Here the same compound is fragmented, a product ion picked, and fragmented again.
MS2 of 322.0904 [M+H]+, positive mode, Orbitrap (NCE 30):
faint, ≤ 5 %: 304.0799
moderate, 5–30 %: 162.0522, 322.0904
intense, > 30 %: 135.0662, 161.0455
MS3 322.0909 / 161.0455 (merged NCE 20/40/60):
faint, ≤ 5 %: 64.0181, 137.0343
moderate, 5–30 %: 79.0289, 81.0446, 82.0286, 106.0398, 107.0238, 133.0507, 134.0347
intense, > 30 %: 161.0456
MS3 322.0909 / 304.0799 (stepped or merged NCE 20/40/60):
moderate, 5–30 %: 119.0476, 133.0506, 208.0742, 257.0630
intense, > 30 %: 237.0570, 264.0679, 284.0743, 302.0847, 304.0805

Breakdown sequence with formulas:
C14H11F3N5O+, minus C7H6F3N gives C7H5N4O+
C14H11F3N5O+, minus H2O gives C14H9F3N5+
Assigned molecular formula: C14H10F3N5O. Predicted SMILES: O=C(Nc1cccc(C(F)(F)F)c1)Nc1cccn2ncnc12. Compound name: 3-{[1,2,4]TRIAZOLO[1,5-A]PYRIDIN-8-YL}-1-[3-(TRIFLUOROMETHYL)PHENYL]UREA.
